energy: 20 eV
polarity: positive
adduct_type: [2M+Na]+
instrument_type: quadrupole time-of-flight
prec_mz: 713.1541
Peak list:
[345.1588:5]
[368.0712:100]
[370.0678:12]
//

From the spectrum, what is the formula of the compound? C13H19N3O4S2
What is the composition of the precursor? C26H38N6NaO8S4+
Annotated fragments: 368.0712 C13H19N3NaO4S2+
